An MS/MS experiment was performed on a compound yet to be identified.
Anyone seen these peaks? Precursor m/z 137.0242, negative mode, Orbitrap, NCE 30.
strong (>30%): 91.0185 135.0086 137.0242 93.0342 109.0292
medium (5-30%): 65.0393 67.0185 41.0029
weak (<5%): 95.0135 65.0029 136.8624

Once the [M-H]- adduct is accounted for, M = 137.0242 + 1.0073 = 138.0315 Da.
2 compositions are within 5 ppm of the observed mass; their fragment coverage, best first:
C7H6O3 -1.6 ppm, 100%
C5H8F2S 0.0 ppm, 36%
Second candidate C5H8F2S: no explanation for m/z 91.0185. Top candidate C7H6O3: C6H3O-.
Chosen: C7H6O3. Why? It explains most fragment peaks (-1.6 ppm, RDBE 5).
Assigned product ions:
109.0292 C6H5O2-, loss of carbon monoxide (CO)
93.0342 C6H5O-, loss of CO2
91.0185 C6H3O-, loss of CH2O2
65.0393 C5H5-, loss of C2O3
Candidate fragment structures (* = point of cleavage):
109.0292 *c1ccc(O)cc1O
The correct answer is 2,4-DIHYDROXYBENZALDEHYDE, C7H6O3, SMILES O=Cc1ccc(O)cc1O.
